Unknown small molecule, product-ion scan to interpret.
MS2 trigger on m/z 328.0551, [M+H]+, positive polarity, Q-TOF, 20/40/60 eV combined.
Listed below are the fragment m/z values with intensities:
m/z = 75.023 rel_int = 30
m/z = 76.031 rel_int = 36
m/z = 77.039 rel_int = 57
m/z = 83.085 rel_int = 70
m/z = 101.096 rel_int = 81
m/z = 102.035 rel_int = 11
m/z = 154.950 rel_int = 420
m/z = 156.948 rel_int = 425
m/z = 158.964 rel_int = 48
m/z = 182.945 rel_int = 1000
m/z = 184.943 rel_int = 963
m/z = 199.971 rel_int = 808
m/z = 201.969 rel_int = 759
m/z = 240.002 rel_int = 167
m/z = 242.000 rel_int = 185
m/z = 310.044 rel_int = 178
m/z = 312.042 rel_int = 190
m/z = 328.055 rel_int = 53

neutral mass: 327.0470
precursor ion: C14H19BrNO3+
fragments: 310.044 C14H17BrNO2+; 240.002 C10H11BrNO+; 199.971 C7H7BrNO+; 182.945 C7H4BrO+; 154.950 C6H4Br+; 101.096 C6H13O+; 83.085 C6H11+; 77.039 C6H5+
neutral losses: H2O (water) to 310.044; C4H8O2 (C4H8O2) to 240.002
diagnostic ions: 77.039 = phenyl
formula: C14H18BrNO3
rdbe: 6
groups: carboxylic acid; amide; benzene ring; aryl bromide
smiles: CC(C)(NC(=O)c1ccccc1Br)C(C)(C)C(=O)O
